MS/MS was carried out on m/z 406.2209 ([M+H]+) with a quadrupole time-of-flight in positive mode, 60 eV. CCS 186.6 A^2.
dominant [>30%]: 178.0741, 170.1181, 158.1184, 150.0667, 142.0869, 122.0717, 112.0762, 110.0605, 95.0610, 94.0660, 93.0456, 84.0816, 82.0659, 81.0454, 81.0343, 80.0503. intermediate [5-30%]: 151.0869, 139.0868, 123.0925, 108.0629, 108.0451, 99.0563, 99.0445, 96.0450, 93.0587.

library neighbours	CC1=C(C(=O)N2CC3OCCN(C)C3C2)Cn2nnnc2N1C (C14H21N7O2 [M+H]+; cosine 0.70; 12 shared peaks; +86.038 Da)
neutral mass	405.2125
candidate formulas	C18H27N7O4 (+2.9 ppm), C23H35NOS2 (-5.9 ppm), C15H28F5N5O2 (-6.6 ppm); 68 CHNOPSFCl formulas within 10 ppm
formula	C18H27N7O4
groups	ester, amide, piperidine
smiles	CCOC(=O)C1CCN(C(=O)CN(C)C(=O)C2=C(C)N(C)c3nnnn3C2)CC1
